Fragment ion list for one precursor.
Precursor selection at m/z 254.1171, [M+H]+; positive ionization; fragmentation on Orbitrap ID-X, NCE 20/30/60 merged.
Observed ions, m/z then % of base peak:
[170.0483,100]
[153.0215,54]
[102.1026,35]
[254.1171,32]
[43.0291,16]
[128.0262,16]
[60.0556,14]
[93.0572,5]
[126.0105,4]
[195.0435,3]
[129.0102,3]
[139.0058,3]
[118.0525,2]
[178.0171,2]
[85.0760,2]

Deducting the [M+H]+ adduct from the precursor gives 254.1171 - 1.0073 = 253.1098 Da.
Only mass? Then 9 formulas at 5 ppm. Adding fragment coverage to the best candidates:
C6H13F2N7O2 -0.2 ppm, 90%
C8H19N3O4S +0.8 ppm, 88%
C11H16ClN5 +1.6 ppm, 98%
C7H17FN5O2P -2.2 ppm, 36%
C9H12FN7O +4.3 ppm, 35%
Formula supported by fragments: C11H16ClN5, +1.6 ppm, RDBE 6.
Observed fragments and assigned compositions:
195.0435 C8H8ClN4+, loss of C3H9N
170.0483 C7H9ClN3+, loss of C4H8N2
153.0215 C7H6ClN2+, loss of C4H11N3
128.0262 C6H7ClN+, loss of C5H10N4
126.0105 C6H5ClN+, loss of C5H12N4
93.0572 C6H7N+, loss of C5H10ClN4
60.0556 CH6N3+, loss of C10H11ClN2
43.0291 CH3N2+, loss of C10H14ClN3
Observed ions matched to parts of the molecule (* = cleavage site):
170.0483 *N=C(N)Nc1ccc(Cl)cc1
153.0215 *N=C(*)Nc1ccc(Cl)cc1
128.0262 *Nc1ccc(Cl)cc1
126.0105 *Nc1ccc(Cl)cc1
Identified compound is chlorguanide; C11H16ClN5; CC(C)N=C(N)N=C(N)Nc1ccc(Cl)cc1
What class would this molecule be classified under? Guanidines
